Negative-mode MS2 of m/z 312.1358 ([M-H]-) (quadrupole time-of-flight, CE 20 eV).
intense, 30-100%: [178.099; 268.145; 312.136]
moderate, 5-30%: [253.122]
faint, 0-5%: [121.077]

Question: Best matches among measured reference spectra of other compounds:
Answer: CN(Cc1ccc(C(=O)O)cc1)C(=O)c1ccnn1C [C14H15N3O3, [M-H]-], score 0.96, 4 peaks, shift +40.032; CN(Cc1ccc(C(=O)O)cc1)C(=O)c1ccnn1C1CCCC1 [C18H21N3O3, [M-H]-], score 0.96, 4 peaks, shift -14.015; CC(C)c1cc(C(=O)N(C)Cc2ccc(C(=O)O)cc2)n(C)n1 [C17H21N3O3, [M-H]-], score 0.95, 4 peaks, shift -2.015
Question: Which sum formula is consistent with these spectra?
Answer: C17H19N3O3
Question: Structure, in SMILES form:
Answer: n1cncc(C(=O)N(C)Cc2ccc(C(=O)O)cc2)c1C(C)C
